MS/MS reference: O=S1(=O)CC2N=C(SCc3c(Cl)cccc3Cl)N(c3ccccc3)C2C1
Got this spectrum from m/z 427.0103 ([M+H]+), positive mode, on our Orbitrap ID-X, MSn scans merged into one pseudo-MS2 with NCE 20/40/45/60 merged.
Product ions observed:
{"mz_array": [62.0150, 63.0228, 72.9838, 88.0306, 89.0384, 96.9838, 98.9995, 122.9994, 124.0073, 132.9605, 158.9762, 427.0104], "intensity_array": [36, 42, 114, 27, 353, 45, 110, 259, 111, 37, 1000, 494]}
